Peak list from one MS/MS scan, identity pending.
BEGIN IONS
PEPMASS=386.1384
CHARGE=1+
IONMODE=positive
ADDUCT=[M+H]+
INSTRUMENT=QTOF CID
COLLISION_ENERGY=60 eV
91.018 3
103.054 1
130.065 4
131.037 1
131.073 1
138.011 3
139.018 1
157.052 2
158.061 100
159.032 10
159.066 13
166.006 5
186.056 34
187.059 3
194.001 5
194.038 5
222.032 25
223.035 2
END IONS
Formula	C19H20ClN5O2
Name	1-{2-chloro-5-[4-(pyrazin-2-yl)piperazine-1-carbonyl]phenyl}pyrrolidin-2-one
Smiles	O=C(c1ccc(Cl)c(N2CCCC2=O)c1)N1CCN(c2cnccn2)CC1
